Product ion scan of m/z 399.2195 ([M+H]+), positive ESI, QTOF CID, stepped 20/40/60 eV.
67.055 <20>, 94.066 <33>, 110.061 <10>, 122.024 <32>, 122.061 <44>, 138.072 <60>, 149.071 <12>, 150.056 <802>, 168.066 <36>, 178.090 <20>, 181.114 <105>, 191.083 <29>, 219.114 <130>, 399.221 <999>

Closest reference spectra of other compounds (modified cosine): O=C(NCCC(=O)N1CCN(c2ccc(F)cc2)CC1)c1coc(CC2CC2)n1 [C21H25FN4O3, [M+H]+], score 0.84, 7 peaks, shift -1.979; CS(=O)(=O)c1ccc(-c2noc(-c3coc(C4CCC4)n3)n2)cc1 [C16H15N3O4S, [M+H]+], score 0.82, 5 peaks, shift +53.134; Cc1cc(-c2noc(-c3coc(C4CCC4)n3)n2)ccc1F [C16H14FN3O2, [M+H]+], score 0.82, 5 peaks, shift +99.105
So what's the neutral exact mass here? 398.2118
Which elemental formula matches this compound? C22H27FN4O2
Molecular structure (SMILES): O=C(NC1(CN2CCN(c3ccc(F)cc3)CC2)CC1)c1coc(C2CCC2)n1
Identify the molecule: 2-cyclobutyl-N-(1-{[4-(4-fluorophenyl)piperazin-1-yl]methyl}cyclopropyl)-1,3-oxazole-4-carboxamide
